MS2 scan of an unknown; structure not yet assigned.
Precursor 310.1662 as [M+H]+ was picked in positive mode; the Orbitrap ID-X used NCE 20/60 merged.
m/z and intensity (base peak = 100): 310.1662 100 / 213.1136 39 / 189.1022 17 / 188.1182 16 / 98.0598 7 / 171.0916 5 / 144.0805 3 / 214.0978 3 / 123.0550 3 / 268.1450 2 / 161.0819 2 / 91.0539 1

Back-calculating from [M+H]+, 310.1662 - 1.0073 yields a neutral mass of 309.1589 Da.
Accurate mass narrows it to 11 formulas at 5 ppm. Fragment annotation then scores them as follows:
C17H19N5O -0.1 ppm, 100%
C9H23N7O3S +2.0 ppm, 58%
C14H20FN5O2 -3.8 ppm, 57%
C17H19N5O accounts for m/z 188.1182 as C11H14N3+, something the runner-up C9H23N7O3S cannot do.
On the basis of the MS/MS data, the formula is C17H19N5O (-0.1 ppm; 11 rings and double bonds).
Working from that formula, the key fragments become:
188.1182 C11H14N3+, loss of C6H6N2O
171.0916 C11H11N2+, loss of C6H9N3O
Fragment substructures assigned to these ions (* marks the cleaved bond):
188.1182 *Nc1nc(C)c2cc(C)cc(C)c2n1
171.0916 *c1nc(C)c2cc(C)cc(C)c2n1
Conclusion: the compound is Cc1cc(C)c2nc(Nc3nc(=O)c(C)c(C)[nH]3)nc(C)c2c1, formula C17H19N5O.
